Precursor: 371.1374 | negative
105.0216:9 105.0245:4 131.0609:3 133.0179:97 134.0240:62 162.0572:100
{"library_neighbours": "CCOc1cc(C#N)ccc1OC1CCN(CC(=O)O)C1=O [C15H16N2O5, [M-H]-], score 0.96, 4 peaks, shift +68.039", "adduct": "[M-H]-", "neutral_mass": "372.1434", "candidate_formulas": "C14H16F4N8 (+3.4 ppm), C18H20N4O5 (+3.5 ppm), C18H29ClN2S2 (-3.7 ppm), C15H24N4O5S (-5.5 ppm), C15H21F5N2O3 (-6.9 ppm); 98 CHNOPSFCl formulas within 10 ppm", "formula": "C18H20N4O5", "precursor_ion": "C18H19N4O5-", "fragments": "162.0572 C9H8NO2-, 134.0240 C7H4NO2-", "smiles": "CCOc1cc(C#N)ccc1OCC(=O)N(C)CC(=O)Nc1cc(C)on1", "instrument": "Bruker timsTOF Pro 2", "collision_energy": "stepped 20/40/60 eV", "ccs": "191.3"}
